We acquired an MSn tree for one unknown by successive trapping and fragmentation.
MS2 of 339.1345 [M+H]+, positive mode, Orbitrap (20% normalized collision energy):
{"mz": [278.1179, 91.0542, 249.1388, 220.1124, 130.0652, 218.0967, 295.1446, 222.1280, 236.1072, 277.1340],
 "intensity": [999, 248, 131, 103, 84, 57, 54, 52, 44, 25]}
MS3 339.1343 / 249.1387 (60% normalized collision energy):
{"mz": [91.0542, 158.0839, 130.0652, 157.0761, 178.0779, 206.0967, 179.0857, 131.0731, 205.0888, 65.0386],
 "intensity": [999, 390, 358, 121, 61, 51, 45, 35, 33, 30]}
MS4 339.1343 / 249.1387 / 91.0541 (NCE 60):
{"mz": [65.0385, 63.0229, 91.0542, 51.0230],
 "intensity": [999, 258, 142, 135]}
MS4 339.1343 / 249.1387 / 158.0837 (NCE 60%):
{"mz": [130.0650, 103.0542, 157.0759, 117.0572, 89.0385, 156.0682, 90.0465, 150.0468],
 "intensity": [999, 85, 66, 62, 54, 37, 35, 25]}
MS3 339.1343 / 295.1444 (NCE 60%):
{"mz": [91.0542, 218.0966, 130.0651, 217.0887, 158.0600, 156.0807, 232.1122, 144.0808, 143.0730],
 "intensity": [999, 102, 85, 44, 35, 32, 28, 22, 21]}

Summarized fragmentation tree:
C19H19N2O4+, minus C2H2O4 gives C17H17N2+, minus C10H10N2 gives C7H7+
C19H19N2O4+, minus C2H2O4 gives C17H17N2+, minus C7H7 gives C10H10N2+
C19H19N2O4+, minus CO2 gives C18H19N2O2+
Q: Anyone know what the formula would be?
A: C19H18N2O4
Q: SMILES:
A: O=C(NC(Cc1c[nH]c2ccccc12)C(=O)O)OCc1ccccc1
